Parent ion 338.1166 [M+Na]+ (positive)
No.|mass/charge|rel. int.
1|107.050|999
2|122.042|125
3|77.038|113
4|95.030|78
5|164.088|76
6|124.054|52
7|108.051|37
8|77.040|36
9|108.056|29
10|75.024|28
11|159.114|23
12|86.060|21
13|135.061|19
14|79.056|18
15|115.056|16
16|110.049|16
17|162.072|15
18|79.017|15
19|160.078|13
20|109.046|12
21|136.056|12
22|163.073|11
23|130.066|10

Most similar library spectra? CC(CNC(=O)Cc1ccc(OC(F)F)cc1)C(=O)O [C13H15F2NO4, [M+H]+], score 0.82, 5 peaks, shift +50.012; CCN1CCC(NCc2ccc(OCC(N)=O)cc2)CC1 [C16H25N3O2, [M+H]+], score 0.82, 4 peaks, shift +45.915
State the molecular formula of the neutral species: C18H18FNO3
Can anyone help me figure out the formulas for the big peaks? 122.042 C7H5FN+, 107.050 C7H7O+, 77.038 C6H5+
Translate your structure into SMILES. CC(C)OC(=O)c1ccc(NC(=O)Cc2ccccc2F)cc1
What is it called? propan-2-yl 4-[2-(2-fluorophenyl)acetamido]benzoate
Which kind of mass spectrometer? Bruker timsTOF Pro 2
Collision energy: 60 eV
Collision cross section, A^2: 194.6
